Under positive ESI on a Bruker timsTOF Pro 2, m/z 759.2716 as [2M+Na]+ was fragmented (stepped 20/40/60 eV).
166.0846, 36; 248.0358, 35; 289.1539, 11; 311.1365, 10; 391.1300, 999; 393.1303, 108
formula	C17H24N2O5S
precursor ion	C34H48N4NaO10S2+
smiles	N1(C(=O)NC(CS(C)(=O)=O)c2ccccc2)CCCC(CC(=O)O)C1
